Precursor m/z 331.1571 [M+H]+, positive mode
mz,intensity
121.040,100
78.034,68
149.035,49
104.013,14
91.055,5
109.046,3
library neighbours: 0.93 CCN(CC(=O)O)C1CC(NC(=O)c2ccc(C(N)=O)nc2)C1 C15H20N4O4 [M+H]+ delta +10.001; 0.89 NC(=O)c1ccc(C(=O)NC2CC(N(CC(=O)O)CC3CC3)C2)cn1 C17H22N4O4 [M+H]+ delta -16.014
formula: C17H19FN4O2
diagnostic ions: 109.046 = fluorobenzyl
rdbe: 10
smiles: CN(C)Cc1ccc(CNC(=O)c2ccc(C(N)=O)nc2)cc1F
name: N5-({4-[(dimethylamino)methyl]-3-fluorophenyl}methyl)pyridine-2,5-dicarboxamide
instrument: Bruker timsTOF Pro 2
collision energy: 60 eV
ccs: 166.7
